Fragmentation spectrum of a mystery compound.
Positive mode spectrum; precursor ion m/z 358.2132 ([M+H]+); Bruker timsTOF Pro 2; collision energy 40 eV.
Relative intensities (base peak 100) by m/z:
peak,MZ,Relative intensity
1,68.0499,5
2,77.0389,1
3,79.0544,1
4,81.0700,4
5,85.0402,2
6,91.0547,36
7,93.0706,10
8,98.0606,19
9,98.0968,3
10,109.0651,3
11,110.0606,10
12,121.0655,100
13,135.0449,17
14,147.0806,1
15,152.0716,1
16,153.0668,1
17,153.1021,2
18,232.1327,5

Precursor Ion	C20H28N3O3+
Fragments	121.0655 C8H9O+; 98.0606 C5H8NO+; 91.0547 C7H7+
Formula	C20H27N3O3
Rdbe	9
Smiles	COc1ccccc1C1(CNC(=O)NCc2c(C)noc2C)CCCC1
